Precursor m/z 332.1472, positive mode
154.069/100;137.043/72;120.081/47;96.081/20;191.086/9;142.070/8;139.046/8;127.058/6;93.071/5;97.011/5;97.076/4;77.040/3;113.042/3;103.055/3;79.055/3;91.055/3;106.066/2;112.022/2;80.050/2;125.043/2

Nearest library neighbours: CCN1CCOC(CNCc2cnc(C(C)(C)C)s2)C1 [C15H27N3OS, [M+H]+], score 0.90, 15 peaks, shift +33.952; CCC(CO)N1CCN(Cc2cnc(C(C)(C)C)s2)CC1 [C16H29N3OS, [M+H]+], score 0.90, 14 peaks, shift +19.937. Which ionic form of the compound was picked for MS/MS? [M+H]+. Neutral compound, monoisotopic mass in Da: 331.1388. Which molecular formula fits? C14H25N3O2S2. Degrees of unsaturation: 4. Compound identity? 1-[(2-tert-butyl-1,3-thiazol-5-yl)methyl]-4-(ethanesulfonyl)piperazine. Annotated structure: N1(Cc2cnc(C(C)(C)C)s2)CCN(S(=O)(=O)CC)CC1. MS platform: Bruker timsTOF Pro 2. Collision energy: 40 eV.
